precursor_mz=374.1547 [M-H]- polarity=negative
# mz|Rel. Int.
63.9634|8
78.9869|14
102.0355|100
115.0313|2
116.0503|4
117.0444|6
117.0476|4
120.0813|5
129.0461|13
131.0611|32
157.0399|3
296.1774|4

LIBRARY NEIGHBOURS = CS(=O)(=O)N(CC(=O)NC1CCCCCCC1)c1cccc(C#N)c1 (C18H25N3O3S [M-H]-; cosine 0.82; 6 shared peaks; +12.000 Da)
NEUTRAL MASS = 375.1617
CANDIDATE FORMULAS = C19H25N3O3S (+0.8 ppm), C16H23F2N3O5 (+3.7 ppm), C12H28ClFN5O3P (+4.6 ppm), C12H22FN9O2S (+4.9 ppm), C19H28ClF2NS (+5.5 ppm); 81 CHNOPSFCl formulas within 10 ppm
FORMULA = C19H25N3O3S
SMILES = CC(NC(=O)CN(c1cccc(C#N)c1)S(C)(=O)=O)C1CC2CCC1C2
INSTRUMENT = Bruker timsTOF Pro 2
COLLISION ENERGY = 60 eV
CCS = 198.4
